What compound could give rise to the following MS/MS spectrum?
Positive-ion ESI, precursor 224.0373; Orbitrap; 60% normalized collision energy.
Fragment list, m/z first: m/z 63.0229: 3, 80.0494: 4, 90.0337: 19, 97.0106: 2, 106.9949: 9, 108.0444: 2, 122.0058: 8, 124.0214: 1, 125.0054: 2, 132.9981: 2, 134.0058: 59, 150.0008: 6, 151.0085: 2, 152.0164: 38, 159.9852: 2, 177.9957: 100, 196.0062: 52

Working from [M+H]+: M = 224.0373 - 1.0073 = 223.0300 Da.
Exam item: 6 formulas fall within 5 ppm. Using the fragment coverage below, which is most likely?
C8H11F2NS2 -0.3 ppm, 20%
C10H9NO3S -1.3 ppm, 100%
C8H3F2N5O -2.4 ppm, 7%
C5H10ClN5OS +2.5 ppm, 35%
C7H7F2NO5 +3.6 ppm, 3%
Evidence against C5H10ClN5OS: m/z 134.0058 is matched only by C7H4NS+ from C10H9NO3S.
C10H9NO3S accounts for the largest share of fragment intensity and is selected (-1.3 ppm, RDBE 7).
Explained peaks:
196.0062 C8H6NO3S+, loss of ethylene (C2H4)
177.9957 C8H4NO2S+, loss of ethanol (C2H6O)
152.0164 C7H6NOS+, loss of C3H4O2
150.0008 C7H4NOS+, loss of C3H6O2
134.0058 C7H4NS+, loss of C3H6O3
122.0058 C6H4NS+, loss of C4H6O3
It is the C10H9NO3S compound drawn as CCOc1ccnc2sc(C(=O)O)cc12.
